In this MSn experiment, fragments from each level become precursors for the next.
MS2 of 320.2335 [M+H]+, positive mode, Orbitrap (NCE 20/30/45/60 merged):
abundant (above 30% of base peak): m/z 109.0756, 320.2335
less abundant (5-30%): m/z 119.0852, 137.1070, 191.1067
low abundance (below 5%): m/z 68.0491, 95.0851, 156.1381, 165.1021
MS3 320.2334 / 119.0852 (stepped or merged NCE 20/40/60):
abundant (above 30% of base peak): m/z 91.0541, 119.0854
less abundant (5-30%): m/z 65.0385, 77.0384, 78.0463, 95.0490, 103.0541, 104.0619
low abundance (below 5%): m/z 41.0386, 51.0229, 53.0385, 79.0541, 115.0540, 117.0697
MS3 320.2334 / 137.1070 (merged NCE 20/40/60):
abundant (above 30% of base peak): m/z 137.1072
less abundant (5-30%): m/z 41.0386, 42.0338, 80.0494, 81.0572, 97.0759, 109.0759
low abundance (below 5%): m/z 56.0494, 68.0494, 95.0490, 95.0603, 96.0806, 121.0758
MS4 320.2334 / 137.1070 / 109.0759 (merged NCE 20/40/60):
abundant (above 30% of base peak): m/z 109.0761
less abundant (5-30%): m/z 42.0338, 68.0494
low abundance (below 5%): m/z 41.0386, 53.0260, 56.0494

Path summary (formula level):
C18H30N3O2+, minus C9H19N3O2 gives C9H11+
C18H30N3O2+, minus C10H17NO2 gives C8H13N2+, minus C2H4 gives C6H9N2+
1. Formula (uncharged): C18H29N3O2
2. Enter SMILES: Cc1n[nH]c(C)c1CC(C)C(=O)NC1CCCC12CCOCC2
